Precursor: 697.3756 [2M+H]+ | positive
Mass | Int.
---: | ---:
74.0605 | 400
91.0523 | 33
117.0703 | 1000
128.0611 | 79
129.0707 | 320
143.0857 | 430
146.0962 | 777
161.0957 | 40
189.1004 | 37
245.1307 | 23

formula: C22H24N2O2
groups: urea, benzene ring
smiles: O=C(NC1CCOC(c2ccccc2)C1)NC1C2Cc3ccccc3C21
name: 3-{1H,1aH,6H,6aH-cyclopropa[a]inden-1-yl}-1-(2-phenyloxan-4-yl)urea
instrument: Bruker timsTOF Pro 2
collision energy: 60 eV
ccs: 281.3
